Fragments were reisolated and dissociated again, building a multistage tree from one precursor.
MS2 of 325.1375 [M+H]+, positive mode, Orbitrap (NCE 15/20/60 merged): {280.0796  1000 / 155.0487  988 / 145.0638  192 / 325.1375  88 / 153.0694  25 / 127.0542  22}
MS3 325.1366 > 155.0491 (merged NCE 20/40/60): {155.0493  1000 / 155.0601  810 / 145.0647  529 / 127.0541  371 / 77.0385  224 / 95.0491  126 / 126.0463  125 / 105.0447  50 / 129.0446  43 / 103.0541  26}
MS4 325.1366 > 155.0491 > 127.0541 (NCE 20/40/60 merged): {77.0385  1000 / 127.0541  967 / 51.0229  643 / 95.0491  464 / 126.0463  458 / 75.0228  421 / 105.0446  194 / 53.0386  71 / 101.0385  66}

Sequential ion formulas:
C19H21N2OS+ -(C8H14N2S)-> C11H7O+ -(CO)-> C10H7+
{"formula": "C19H20N2OS", "smiles": "CN(C)C(CNC(=O)c1cccc2ccccc12)c1cccs1"}
